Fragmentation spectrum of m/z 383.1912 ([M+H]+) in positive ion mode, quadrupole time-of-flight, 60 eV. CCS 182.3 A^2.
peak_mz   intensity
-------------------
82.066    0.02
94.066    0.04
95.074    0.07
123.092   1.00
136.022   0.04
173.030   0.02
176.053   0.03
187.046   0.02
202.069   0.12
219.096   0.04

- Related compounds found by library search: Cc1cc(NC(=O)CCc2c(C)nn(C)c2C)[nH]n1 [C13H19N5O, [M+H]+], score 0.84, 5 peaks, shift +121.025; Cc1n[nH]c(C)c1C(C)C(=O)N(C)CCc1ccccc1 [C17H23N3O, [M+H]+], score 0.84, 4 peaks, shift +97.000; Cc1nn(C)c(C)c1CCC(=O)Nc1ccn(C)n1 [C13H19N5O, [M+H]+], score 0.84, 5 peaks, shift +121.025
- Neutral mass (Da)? 382.1827
- Which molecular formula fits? C21H26N4OS
- Major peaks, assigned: 202.069 C12H12NS+; 123.092 C7H11N2+; 95.074 C6H9N+
- From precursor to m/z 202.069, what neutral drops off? C9H15N3O
- Total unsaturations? 11
- Does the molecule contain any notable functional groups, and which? amide; benzene ring; piperidine; pyrazole; thiazole
- Resolved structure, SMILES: C1CN(C(=O)CCc2c(C)nn(C)c2C)CCC1c1nc2ccccc2s1
- Name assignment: 1-[4-(1,3-benzothiazol-2-yl)piperidin-1-yl]-3-(1,3,5-trimethyl-1H-pyrazol-4-yl)propan-1-one
